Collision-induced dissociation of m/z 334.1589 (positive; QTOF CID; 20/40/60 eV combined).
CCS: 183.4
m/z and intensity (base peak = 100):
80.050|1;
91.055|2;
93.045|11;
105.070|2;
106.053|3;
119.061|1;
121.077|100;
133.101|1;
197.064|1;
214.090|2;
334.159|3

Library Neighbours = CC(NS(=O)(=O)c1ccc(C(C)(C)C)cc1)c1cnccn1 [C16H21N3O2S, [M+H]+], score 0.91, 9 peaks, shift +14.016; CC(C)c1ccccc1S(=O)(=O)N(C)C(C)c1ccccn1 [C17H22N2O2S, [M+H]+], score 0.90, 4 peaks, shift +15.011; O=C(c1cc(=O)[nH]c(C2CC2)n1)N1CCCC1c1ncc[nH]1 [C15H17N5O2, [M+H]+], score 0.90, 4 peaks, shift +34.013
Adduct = [M+H]+
Formula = C17H23N3O2S
Rdbe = 8
Name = 4-(butan-2-yl)-N-[(1R)-1-(3-methylpyrazin-2-yl)ethyl]benzene-1-sulfonamide
Smiles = CCC(C)c1ccc(S(=O)(=O)NC(C)c2nccnc2C)cc1
